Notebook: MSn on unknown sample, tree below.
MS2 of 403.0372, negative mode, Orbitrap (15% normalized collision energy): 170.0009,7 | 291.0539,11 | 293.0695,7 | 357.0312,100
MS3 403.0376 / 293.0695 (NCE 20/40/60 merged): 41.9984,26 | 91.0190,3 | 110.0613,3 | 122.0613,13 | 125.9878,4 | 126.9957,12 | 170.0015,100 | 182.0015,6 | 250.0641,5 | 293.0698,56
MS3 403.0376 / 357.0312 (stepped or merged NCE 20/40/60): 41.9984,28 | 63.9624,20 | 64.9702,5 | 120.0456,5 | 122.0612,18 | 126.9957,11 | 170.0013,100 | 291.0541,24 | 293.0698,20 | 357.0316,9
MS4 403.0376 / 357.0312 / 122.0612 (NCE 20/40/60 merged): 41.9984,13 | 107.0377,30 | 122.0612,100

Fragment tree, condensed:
C15H16ClN2O7S-, minus CH2O4S gives C14H14ClN2O3-
C15H16ClN2O7S-, minus CH2O2 gives C14H14ClN2O5S-, minus C7H6ClNO4S gives C7H8NO-
Adduct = [M+HCOO]-
Formula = C14H15ClN2O5S
Smiles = C(=O)(c1ccc(Cl)c(O)c1)N1CC2(C1)C(C(N)=O)CCS2(=O)=O
Name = 2-(4-chloro-3-hydroxybenzoyl)-5,5-dioxo-5lambda6-thia-2-azaspiro[3.4]octane-8-carboxamide
